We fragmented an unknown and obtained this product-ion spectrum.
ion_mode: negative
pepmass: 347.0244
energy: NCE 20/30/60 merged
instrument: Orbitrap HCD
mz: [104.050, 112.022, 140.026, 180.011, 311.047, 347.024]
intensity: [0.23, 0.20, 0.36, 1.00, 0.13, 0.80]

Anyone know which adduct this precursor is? [M-H]-. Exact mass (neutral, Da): 348.0335. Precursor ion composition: C16H12ClN2O3S-. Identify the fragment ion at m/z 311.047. C16H11N2O3S-. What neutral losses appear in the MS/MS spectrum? ClH (hydrogen chloride) to 311.047. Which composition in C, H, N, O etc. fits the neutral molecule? C16H13ClN2O3S. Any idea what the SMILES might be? Cc1ccc(NC(=O)c2c(O)c3sccc3n(C)c2=O)c(Cl)c1.
